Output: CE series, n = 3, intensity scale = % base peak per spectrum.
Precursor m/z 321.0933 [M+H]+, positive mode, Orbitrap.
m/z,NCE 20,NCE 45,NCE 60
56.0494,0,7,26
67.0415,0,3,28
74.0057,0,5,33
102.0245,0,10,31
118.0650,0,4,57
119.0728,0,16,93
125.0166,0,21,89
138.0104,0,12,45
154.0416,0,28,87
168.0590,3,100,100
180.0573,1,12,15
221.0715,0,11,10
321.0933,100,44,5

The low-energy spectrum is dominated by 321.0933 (C15H18ClN4S+), the high-energy spectrum by 168.0590 (C7H10N3S+).
fragments: 180.0573 C10H11ClN+; 168.0590 C7H10N3S+; 154.0416 C8H9ClN+; 138.0104 C7H5ClN+; 125.0166 C5H5N2S+; 119.0728 C8H9N+; 118.0650 C8H8N+; 67.0415 C4H5N+
formula: C15H17ClN4S
smiles: Clc1cccc(N2CCN(c3nnc(C4CC4)s3)CC2)c1
name: 1-(3-chlorophenyl)-4-(5-cyclopropyl-1,3,4-thiadiazol-2-yl)piperazine
